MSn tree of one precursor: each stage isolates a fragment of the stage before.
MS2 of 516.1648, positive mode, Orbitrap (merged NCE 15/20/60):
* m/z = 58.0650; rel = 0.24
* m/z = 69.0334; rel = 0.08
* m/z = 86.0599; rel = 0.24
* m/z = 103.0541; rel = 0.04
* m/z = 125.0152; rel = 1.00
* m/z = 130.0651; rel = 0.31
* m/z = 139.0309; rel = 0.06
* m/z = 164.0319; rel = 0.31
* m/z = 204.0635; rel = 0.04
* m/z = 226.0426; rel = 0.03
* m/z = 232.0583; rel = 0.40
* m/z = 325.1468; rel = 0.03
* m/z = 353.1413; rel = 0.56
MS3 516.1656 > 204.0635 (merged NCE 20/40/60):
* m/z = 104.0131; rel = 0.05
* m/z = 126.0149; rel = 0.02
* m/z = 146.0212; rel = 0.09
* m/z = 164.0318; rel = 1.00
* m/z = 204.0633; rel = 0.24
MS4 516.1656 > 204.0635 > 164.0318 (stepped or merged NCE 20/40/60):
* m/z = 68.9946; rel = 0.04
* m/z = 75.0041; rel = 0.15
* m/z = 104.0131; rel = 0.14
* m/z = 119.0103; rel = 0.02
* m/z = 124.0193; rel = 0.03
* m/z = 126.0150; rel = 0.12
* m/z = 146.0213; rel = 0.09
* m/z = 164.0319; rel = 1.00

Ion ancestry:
C27H26ClF3N3O2+ -(C18H17ClN2O)-> C9H9F3NO+ -(C3H4)-> C6H5F3NO+
Ion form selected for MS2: [M+H]+. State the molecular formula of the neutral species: C27H25ClF3N3O2. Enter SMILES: FC(F)(F)c1ccc(OC(C)(C)C(=O)NC(C)C(Cc2ccc(Cl)cc2)c2cccc(C#N)c2)nc1.
